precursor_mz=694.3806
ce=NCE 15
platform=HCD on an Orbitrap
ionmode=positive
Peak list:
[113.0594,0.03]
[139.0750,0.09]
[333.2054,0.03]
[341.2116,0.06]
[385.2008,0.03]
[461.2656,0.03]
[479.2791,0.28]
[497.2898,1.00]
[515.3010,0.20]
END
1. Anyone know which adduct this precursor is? [M+NH4]+
2. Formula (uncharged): C36H52O12
3. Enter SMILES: CC(C)(O)C=CC(=O)C(C)(O)C1C(O)CC2(C)C3CC=C4C(C=C(OC5OC(CO)C(O)C(O)C5O)C(=O)C4(C)C)C3(C)C(=O)CC12C
4. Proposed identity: Cucurbitacine I glucoside
5. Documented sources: Citrullus colocynthis, Bryonia cretica, Citrullus lanatus
